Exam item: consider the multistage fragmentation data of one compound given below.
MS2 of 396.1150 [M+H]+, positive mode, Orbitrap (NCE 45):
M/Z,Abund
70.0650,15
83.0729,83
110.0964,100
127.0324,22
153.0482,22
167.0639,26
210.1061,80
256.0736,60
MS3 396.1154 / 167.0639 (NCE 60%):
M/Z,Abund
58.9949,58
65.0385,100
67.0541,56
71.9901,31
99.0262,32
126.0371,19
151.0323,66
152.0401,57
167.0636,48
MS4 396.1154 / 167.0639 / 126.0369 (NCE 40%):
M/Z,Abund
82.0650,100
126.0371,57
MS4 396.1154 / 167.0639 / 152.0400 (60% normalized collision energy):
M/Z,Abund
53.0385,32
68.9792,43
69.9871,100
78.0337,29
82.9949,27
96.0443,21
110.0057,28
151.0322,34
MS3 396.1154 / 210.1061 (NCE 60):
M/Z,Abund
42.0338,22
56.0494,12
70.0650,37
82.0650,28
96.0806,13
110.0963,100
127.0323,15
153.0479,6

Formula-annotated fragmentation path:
C18H23ClN3O3S+, minus C10H12ClNO3 gives C8H11N2S+, minus C2H3N gives C6H8NS+
C18H23ClN3O3S+, minus C10H12ClNO3 gives C8H11N2S+, minus CH3 gives C7H8N2S+
C18H23ClN3O3S+, minus C8H7ClO3 gives C10H16N3S+
Neutral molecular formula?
C18H22ClN3O3S
Annotation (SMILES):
COC(=O)c1ccc(OCCN2CCCC(c3nnc(C)s3)C2)c(Cl)c1
